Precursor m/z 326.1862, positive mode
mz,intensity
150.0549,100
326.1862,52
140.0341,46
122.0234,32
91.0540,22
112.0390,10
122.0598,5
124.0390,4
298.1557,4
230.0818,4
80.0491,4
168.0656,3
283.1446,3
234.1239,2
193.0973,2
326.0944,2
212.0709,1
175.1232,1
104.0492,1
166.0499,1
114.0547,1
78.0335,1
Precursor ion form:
[M+H]+
Give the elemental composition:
C19H23N3O2
Assign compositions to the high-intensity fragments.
150.0549 C8H8NO2+; 122.0234 C6H4NO2+; 91.0540 C7H7+
IHD?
10
Top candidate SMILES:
CCOc1ncccc1C(=O)N1CCN(Cc2ccccc2)CC1
MS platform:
Orbitrap ID-X
Collision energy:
NCE 20/30/60 merged
